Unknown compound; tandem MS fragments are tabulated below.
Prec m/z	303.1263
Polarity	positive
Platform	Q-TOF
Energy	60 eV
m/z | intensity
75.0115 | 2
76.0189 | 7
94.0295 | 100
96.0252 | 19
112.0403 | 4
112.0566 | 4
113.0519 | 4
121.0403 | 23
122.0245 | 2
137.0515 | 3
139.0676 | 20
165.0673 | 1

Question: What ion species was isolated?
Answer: [M+H]+
Question: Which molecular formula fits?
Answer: C15H15FN4O2
Question: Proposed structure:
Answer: c1(F)ccc(N2CCN(C(=O)c3cc(O)ccn3)CC2)nc1
